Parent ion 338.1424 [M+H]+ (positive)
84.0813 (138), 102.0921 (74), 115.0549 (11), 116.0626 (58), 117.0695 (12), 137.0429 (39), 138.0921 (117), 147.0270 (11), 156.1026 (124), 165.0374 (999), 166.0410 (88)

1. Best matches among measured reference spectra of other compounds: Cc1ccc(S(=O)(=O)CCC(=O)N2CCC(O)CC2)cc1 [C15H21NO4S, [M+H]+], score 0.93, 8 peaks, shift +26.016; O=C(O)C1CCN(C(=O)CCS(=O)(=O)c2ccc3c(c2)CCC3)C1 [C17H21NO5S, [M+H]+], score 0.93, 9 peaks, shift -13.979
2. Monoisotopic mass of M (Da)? 337.1348
3. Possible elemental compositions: C17H23NO4S (+1.0 ppm), C11H24N5O3PS (+4.1 ppm), C13H23NO9 (-6.4 ppm); 49 CHNOPSFCl formulas within 10 ppm
4. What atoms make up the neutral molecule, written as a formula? C17H23NO4S
5. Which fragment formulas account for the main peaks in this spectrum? 165.0374 C9H9OS+; 156.1026 C8H14NO2+; 84.0813 C5H10N+
6. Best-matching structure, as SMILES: O=S(=O)(CCC(=O)N1CCC(O)CC1)c1ccc2c(c1)CCC2
7. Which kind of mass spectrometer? Bruker timsTOF Pro 2
8. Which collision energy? 40 eV
9. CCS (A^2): 184.4
